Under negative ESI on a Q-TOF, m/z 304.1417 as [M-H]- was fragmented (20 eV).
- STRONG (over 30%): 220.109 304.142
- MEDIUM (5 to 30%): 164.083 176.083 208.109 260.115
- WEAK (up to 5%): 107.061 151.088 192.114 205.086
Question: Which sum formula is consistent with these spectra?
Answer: C14H19N5O3
Question: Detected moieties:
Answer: amide; pyrazole
Question: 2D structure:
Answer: c12[nH]nc(C(=O)N(C)Cc3nc(C)no3)c1CC(C)OC2C
